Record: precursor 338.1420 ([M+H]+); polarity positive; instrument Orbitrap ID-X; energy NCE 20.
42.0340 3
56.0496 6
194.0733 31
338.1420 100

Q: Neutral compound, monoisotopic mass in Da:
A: 337.1346
Q: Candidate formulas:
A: C17H23NO4S (-0.2 ppm), C20H20ClN3 (+0.4 ppm), C10H20F5N5S (-3.7 ppm); 25 CHNOPSFCl formulas within 5 ppm
Q: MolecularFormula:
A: C20H20ClN3
Q: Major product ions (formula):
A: 194.0733 C11H13ClN+, 56.0496 C3H6N+
Q: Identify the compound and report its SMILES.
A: Clc1ccc(C2(c3ccc(-c4cn[nH]c4)cc3)CCNCC2)cc1
